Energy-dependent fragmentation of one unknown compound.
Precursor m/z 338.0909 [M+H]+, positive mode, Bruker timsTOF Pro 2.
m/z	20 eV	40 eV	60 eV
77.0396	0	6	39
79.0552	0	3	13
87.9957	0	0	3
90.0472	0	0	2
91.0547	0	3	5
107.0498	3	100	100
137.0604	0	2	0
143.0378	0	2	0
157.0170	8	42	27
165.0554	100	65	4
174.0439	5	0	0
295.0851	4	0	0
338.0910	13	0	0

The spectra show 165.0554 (C9H9O3+) as the strongest signal at low energy, with 107.0498 (C7H7O+) taking its place at high energy.
Predicted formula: C15H16ClN3O4
Which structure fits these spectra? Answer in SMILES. Cc1c(Cl)c(C(=O)NCc2cccc(OCC(=O)O)c2)nn1C
What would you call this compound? 2-(3-{[(4-chloro-1,5-dimethyl-1H-pyrazol-3-yl)formamido]methyl}phenoxy)acetic acid
